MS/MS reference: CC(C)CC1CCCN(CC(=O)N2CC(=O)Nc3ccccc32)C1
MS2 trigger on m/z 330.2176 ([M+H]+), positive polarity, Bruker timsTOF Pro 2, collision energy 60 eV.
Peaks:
81.0709:10[C6H9+] 82.0663:14[C5H8N+] 83.0743:8[C5H9N+] 84.0821:31[C5H10N+] 98.0972:15[C6H12N+] 109.1024:18[C8H13+] 126.1289:9[C8H16N+] 154.1595:100[C10H20N+]
Collision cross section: 187.9
